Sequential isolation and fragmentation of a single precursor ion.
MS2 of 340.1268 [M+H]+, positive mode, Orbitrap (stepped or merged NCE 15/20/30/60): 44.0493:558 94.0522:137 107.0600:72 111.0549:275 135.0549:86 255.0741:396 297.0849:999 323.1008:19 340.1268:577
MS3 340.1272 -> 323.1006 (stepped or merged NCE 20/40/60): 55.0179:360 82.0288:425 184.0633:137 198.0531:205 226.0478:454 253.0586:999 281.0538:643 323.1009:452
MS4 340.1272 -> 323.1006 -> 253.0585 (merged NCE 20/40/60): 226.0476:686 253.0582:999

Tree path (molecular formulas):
C16H17F3N3O2+ -(H3N)-> C16H14F3N2O2+ -(C4H6O)-> C12H8F3N2O+
FORMULA: C16H16F3N3O2
SMILES: CC(N)CC(=O)Nc1ccc(Oc2ccc(C(F)(F)F)cc2)nc1
